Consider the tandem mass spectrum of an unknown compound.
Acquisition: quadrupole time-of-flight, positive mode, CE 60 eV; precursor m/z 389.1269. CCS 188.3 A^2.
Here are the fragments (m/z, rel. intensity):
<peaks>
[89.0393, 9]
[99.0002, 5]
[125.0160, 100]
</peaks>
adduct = [M+H]+
formula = C20H21ClN2O4
smiles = CC1CCC(C(=O)O)CN1C(=O)c1ccc(=O)n(Cc2ccccc2Cl)c1
